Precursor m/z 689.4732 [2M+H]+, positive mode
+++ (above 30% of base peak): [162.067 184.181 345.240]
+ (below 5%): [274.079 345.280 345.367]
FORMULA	C18H28N6O
FRAGMENTS	345.240 C18H29N6O+, 184.181 C10H22N3+, 162.067 C8H8N3O+
SMILES	CCN1CCN(C2CCN(C(=O)Nc3cnc(C4CC4)nc3)C2)CC1
INSTRUMENT	Bruker timsTOF Pro 2
COLLISION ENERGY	40 eV
CCS	255.5
